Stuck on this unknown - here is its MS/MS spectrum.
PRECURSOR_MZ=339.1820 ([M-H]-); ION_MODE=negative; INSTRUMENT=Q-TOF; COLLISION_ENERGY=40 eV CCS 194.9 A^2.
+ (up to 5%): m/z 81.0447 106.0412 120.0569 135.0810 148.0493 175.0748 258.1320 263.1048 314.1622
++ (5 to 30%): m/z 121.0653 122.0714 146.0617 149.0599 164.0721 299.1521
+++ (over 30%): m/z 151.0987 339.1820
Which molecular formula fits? C19H24N4O2
What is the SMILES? CCc1ccc(O)c(C(=O)N2CCC(c3nncn3C3CC3)CC2)c1
